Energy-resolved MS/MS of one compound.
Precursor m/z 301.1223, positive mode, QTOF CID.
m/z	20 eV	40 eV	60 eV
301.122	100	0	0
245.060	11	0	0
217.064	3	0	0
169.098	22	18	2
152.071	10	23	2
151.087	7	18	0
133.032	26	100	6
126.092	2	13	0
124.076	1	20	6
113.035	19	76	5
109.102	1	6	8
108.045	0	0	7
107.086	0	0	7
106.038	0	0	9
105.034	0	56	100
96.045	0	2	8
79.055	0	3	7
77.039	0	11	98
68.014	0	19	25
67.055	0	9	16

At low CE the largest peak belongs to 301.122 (C13H21N2O4S+); by high CE, 105.034 (C7H5O+) is largest.
adduct: [M+H]+
formula: C13H20N2O4S
smiles: C(=O)(NC1CCS(=O)(=O)CC1)c1cc(C(C)CC)no1
